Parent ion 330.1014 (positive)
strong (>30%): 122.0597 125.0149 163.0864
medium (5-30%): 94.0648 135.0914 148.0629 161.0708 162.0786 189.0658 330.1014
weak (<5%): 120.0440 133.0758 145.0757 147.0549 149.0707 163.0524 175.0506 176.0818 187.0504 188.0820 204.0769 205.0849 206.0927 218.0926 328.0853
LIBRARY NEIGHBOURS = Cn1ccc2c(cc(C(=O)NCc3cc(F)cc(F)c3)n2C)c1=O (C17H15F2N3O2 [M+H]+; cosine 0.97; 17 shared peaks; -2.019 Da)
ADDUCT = [M+H]+
FORMULA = C17H16ClN3O2
FRAGMENTS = 163.0864 C9H11N2O+, 161.0708 C9H9N2O+, 125.0149 C7H6Cl+
SMILES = Cn1ccc2c(cc(C(=O)NCc3cccc(Cl)c3)n2C)c1=O
NAME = N-[(3-CHLOROPHENYL)METHYL]-1,5-DIMETHYL-4-OXO-1H,4H,5H-PYRROLO[3,2-C]PYRIDINE-2-CARBOXAMIDE
INSTRUMENT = Orbitrap ID-X
COLLISION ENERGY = NCE 60%
